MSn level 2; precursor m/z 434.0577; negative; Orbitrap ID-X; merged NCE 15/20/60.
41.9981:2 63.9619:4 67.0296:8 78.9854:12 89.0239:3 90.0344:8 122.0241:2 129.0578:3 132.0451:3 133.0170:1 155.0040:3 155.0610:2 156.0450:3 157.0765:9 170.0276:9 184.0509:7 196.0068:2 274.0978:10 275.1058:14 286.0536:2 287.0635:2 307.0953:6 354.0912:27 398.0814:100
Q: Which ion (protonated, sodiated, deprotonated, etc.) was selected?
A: [M+Cl]-
Q: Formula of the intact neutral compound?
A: C19H17N3O5S
Q: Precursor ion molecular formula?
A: C19H17ClN3O5S-
Q: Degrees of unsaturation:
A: 13
Q: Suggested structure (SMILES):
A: CS(=O)(=O)c1cc(NC(=O)c2ccc(Cn3cccn3)cc2)cc(C(=O)O)c1
